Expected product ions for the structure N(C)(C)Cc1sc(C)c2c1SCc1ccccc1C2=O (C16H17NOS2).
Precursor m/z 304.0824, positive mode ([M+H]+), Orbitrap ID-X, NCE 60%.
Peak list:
Moderate:
165.070 / 181.065 / 182.073 / 200.029 [C12H8OS+] / 211.021 [C13H7OS+] / 215.053 [C13H11OS+] / 225.037 [C14H9OS+] / 230.022 [C13H10S2+]
Intense:
193.065 / 197.042 [C13H9S+] / 198.050 [C13H10S+] / 226.045 [C14H10OS+]
